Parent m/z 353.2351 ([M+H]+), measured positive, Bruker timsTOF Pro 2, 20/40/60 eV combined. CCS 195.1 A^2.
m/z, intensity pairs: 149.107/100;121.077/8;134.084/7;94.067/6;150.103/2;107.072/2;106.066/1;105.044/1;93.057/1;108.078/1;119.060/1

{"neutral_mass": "352.2263", "precursor_ion": "C21H29N4O+", "fragments": "149.107 C9H13N2+, 134.084 C8H10N2+, 121.077 C7H9N2+", "formula": "C21H28N4O", "rdbe": "10", "groups": "amide, tertiary amine, aniline nitrogen, benzene ring, pyridine, piperidine", "smiles": "CCN(C)c1ccc(CN2CCC(C(=O)Nc3ccccc3)CC2)cn1"}
